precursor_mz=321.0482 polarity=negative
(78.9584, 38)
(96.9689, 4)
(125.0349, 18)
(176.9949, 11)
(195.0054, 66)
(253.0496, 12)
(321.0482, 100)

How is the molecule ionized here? [M-H]-. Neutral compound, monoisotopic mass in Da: 322.0566. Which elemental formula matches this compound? C10H15N2O8P. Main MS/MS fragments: 125.0349 C5H5N2O2-, 96.9689 H2O4P-, 78.9584 O3P-. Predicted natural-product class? Carbohydrates > Nucleosides. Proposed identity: 5'-Thymidylic acid. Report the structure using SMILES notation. Cc1cn(C2CC(O)C(COP(=O)(O)O)O2)c(=O)[nH]c1=O. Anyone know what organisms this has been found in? Homo sapiens, Escherichia coli. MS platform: Orbitrap ID-X. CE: 20% (normalized).
